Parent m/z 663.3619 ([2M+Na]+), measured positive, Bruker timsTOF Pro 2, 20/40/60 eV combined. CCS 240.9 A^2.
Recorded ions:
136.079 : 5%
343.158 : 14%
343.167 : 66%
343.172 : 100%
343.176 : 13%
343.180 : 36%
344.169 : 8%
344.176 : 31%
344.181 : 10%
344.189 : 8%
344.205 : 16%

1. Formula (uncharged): C16H24N4O3
